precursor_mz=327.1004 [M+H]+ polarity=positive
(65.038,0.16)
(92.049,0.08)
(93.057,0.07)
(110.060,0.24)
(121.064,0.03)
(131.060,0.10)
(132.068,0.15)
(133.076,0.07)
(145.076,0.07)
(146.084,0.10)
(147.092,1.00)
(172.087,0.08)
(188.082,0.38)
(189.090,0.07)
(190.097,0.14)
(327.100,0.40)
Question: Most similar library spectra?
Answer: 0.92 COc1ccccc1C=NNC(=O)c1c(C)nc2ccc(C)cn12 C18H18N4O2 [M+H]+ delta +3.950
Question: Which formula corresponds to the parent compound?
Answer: C17H15ClN4O
Question: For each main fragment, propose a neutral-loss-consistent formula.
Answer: 190.097 C10H12N3O+, 188.082 C10H10N3O+, 147.092 C9H11N2+, 146.084 C9H10N2+, 132.068 C8H8N2+
Question: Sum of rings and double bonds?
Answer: 12
Question: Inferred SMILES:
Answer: Cc1ccn2c(C(=O)NN=Cc3ccc(Cl)cc3)c(C)nc2c1
Question: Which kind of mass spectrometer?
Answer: Orbitrap ID-X, MSn scans merged into one pseudo-MS2
Question: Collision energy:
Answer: merged NCE 20/40/45/60
